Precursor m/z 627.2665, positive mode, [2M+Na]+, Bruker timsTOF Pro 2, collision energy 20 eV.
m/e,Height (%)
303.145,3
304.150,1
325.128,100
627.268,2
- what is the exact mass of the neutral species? 302.1379
- Deduce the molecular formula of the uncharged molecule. C15H18N4O3
- Precursor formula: C30H36N8NaO6+
- Assigned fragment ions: 325.128 C15H18N4NaO3+
